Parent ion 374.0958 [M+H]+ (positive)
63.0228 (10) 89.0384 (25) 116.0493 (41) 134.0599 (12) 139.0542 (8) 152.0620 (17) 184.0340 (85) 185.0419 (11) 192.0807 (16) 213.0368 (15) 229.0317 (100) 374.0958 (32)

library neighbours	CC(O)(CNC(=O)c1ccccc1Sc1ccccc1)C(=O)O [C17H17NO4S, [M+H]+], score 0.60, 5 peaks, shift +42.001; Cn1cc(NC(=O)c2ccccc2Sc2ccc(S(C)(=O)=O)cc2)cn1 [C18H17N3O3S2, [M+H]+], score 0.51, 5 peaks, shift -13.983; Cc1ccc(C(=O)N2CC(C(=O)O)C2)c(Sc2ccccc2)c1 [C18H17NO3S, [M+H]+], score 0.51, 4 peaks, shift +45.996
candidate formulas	C21H15N3O2S (+0.1 ppm), C10H20FN5O5S2 (-1.2 ppm), C21H12F5N (-1.3 ppm), C18H13F2N3O4 (+3.0 ppm), C16H10F3N7O (-3.7 ppm); 68 CHNOPSFCl formulas within 5 ppm
formula	C21H15N3O2S
fragments	229.0317 C13H9O2S+, 116.0493 C8H6N+, 89.0384 C7H5+
groups	nitrile, sulfonamide, benzene ring
smiles	N#Cc1ccccc1CN1N=C(c2ccccc2)c2ccccc2S1(=O)=O
instrument	Orbitrap ID-X, MSn scans merged into one pseudo-MS2
collision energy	merged NCE 20/30/40/60
